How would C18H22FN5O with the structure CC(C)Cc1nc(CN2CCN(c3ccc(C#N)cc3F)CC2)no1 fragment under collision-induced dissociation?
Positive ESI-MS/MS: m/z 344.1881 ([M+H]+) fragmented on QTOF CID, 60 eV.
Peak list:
70.0657 | 121 [C4H8N+]; 82.0652 | 27 [C5H8N+]; 100.0193 | 37; 120.0251 | 125 [C7H3FN+]; 127.0298 | 60; 128.0501 | 20; 134.0409 | 89 [C8H5FN+]; 147.0362 | 1000 [C8H4FN2+]; 149.0511 | 53 [C8H6FN2+]; 155.0362 | 57; 155.0609 | 27 [C10H7N2+]; 160.0436 | 60 [C9H5FN2+]; 161.0514 | 37 [C9H6FN2+]; 163.0674 | 40 [C9H8FN2+]; 173.0518 | 21 [C10H6FN2+]; 174.0501 | 31; 175.0676 | 139 [C10H8FN2+]; 188.0627 | 118 [C10H7FN3+]; 202.0782 | 37 [C11H9FN3+]; 203.0863 | 129
